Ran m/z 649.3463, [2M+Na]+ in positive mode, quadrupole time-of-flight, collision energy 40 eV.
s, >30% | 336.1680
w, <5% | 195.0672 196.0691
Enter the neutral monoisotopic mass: 313.1790. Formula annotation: C18H23N3O2.
